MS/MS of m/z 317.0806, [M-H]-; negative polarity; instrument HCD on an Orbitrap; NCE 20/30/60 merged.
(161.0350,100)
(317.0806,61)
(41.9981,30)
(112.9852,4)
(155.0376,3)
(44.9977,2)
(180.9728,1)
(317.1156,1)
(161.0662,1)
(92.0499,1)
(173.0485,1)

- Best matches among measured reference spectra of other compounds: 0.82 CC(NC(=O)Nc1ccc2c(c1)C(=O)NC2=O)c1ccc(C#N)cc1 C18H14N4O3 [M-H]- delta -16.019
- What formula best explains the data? C15H15ClN4O2
- Which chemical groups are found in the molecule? amide, benzene ring, pyrimidine, aryl chloride
- Give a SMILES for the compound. c1nc(C(C)C)nc(C(=O)Nc2ccc(C(N)=O)cc2)c1Cl
